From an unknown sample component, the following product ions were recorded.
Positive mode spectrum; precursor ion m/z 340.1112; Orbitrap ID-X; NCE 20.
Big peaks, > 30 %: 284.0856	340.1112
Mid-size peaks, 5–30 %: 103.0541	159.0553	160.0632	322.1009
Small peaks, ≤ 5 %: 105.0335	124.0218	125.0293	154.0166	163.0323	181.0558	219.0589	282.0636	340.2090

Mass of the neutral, [M+H]+ basis: 340.1112 - 1.0073 = 339.1039 Da
formula_candidates=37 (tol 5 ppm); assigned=C18H17N3O2S; error=-0.7 ppm; rdbe=12
Fragment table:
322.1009 C18H16N3OS+, loss of water (H2O)
284.0856 C15H14N3OS+, loss of C3H4O
181.0558 C9H11NOS+, loss of C9H7N2O
163.0323 C8H7N2S+, loss of C10H11NO2
160.0632 C9H8N2O+, loss of C9H10NOS
159.0553 C9H7N2O+, loss of C9H11NOS
105.0335 C7H5O+, loss of C11H13N3OS
Parts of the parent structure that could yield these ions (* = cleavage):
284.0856 *Nc1ccc(SCc2nnc(-c3ccccc3)o2)cc1
181.0558 *Sc1ccc(NC(=O)CC)cc1
160.0632 *Cc1nnc(-c2ccccc2)o1
159.0553 *Cc1nnc(-c2ccccc2)o1
The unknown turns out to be N-(4-{[(5-PHENYL-1,3,4-OXADIAZOL-2-YL)METHYL]SULFANYL}PHENYL)PROPANAMIDE; its formula is C18H17N3O2S and its SMILES is CCC(=O)Nc1ccc(SCc2nnc(-c3ccccc3)o2)cc1.
